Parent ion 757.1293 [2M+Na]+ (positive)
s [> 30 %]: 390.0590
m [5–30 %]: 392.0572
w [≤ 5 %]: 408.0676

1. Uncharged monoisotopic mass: 367.0690
2. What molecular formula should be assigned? C17H15F2NO4S
3. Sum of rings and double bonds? 10
4. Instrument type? Bruker timsTOF Pro 2
5. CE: 20 eV
6. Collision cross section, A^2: 245.8
